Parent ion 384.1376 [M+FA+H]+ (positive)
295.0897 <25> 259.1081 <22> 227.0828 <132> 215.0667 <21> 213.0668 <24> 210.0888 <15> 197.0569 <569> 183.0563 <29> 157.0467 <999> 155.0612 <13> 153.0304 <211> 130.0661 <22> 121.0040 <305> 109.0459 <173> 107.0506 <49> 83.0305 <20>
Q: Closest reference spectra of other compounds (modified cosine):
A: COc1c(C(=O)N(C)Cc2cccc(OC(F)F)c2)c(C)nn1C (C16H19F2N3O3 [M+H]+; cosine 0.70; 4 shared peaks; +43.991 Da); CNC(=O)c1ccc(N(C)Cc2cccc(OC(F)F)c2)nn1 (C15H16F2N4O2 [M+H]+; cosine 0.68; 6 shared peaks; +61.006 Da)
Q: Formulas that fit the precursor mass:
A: C16H17F2N3O3 (+3.1 ppm), C10H19N5O8 (+4.4 ppm), C12H21F5NO2P (+5.5 ppm), C9H20FN9S2 (-5.5 ppm), C13H21F2N3O3S (-6.9 ppm); 58 CHNOPSFCl formulas within 10 ppm
Q: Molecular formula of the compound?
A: C16H17F2N3O3
Q: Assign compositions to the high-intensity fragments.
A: 157.0467 C8H7F2O+
Q: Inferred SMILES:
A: C(F)(F)Oc1cccc(CN(C)C(=O)c2cn3c(n2)COCC3)c1
Q: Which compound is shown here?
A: N-{[3-(difluoromethoxy)phenyl]methyl}-N-methyl-5H,6H,8H-imidazo[2,1-c][1,4]oxazine-2-carboxamide
Q: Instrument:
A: Bruker timsTOF Pro 2
Q: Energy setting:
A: 40 eV
Q: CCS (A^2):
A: 183.7
